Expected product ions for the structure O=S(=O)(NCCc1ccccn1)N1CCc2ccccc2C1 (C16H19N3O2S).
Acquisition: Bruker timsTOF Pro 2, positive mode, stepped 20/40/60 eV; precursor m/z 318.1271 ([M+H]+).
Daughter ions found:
78.0350  3%
92.0510  3%
93.0583  13%
94.0658  4%
106.0661  17%
121.0769  19%
134.0974  14%
185.0389  100%
318.1279  2%
CCS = 172.0
